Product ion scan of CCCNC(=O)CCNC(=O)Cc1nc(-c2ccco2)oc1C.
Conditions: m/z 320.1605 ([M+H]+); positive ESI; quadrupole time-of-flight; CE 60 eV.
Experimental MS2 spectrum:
69.0333 189 C4H5O+
94.0288 999 C5H4NO+
95.0129 491 C5H3O2+
114.0917 33 C6H12NO+
162.0555 773 C9H8NO2+
190.0503 151 C10H8NO3+
Collision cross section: 173.3
